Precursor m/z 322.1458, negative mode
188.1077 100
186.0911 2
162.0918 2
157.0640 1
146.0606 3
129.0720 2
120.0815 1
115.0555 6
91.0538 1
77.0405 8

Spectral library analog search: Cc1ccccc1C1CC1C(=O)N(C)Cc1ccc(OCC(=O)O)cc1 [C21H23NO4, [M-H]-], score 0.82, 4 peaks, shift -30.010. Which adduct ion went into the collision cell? [M-H]-. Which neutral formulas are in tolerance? C20H21NO3 (+2.9 ppm), C10H19F2N7O3 (+4.1 ppm), C15H22ClN5O (+5.5 ppm); 32 CHNOPSFCl formulas within 10 ppm. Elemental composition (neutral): C20H21NO3. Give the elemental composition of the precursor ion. C20H20NO3-. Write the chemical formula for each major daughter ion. 188.1077 C12H14NO-; 115.0555 C9H7-; 77.0405 C6H5-. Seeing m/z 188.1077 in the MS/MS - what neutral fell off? C8H6O2. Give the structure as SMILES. CN(Cc1ccc(C(=O)O)cc1)C(=O)CC1CCc2ccccc21. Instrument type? Bruker timsTOF Pro 2. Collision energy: 40 eV. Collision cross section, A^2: 191.3.
